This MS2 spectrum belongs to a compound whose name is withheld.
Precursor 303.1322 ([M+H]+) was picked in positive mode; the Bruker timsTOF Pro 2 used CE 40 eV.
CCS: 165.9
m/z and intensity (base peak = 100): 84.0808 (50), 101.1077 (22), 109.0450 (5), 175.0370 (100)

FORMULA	C14H17F3N2O2
SMILES	NCC1CCN(C(=O)Cc2ccc(OC(F)(F)F)cc2)C1
